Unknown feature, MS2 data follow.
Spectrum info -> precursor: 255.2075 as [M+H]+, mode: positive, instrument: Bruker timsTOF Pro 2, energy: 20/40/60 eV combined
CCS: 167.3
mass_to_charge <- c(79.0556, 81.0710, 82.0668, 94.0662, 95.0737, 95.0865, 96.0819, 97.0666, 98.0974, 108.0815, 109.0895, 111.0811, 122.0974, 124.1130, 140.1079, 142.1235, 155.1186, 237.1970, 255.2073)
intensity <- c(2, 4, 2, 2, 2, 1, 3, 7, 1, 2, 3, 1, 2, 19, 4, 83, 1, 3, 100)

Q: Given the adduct [M+H]+, what is the neutral mass? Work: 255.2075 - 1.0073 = 254.2002 Da.
Mass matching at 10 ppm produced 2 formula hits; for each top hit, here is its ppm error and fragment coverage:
C14H26N2O2 +3.1 ppm, 94%
C7H23FN8O +9.2 ppm, 8%
m/z 142.1235 cannot arise from C7H23FN8O, but from C14H26N2O2 it is readily C8H16NO+.
Result: C14H26N2O2 explains the most MS/MS signal at +3.1 ppm, RDBE 3.
MS2 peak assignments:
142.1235 C8H16NO+, loss of C6H11NO
140.1079 C8H14NO+, loss of C6H13NO
124.1130 C8H14N+, loss of C6H13NO2
109.0895 C7H11N+, loss of C7H16NO2
97.0666 C6H9O+, loss of C8H18N2O
81.0710 C6H9+, loss of C8H18N2O2
Portions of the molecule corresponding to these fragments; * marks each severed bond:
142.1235 *CN1CCC(C(C)O)CC1
140.1079 *CN1CCC(C(C)O)CC1
124.1130 *CN1CCC(C(*)C)CC1
109.0895 *C(C)C1CCN(*)CC1
It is N-cyclopentyl-2-[4-(1-hydroxyethyl)piperidin-1-yl]acetamide, C14H26N2O2; SMILES string C1CC(C(C)O)CCN1CC(=O)NC1CCCC1.
